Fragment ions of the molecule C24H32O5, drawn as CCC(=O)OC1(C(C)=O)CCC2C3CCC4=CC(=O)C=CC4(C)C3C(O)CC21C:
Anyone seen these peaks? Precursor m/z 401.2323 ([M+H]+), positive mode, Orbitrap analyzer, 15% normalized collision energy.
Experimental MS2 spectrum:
(383.2212 19)
(309.1846 100)
(291.1741 46)
(267.1739 67)
(266.1660 11)
(265.1583 46)
(251.1426 12)
(221.0959 12)
(202.1184 14)
(173.0960 15)
(171.0803 37)
(163.0753 9)
(149.0959 18)
(147.0803 24)
(135.0804 11)
(123.1167 15)
(99.0802 19)
